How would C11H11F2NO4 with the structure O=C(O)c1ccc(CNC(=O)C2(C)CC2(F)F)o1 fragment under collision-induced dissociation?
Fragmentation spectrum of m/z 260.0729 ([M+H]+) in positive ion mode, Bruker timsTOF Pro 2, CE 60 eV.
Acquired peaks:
s, >30%: 79.019
m, 5-30%: 69.034	97.029	125.024
w, <5%: 71.030	72.036	91.035	95.012
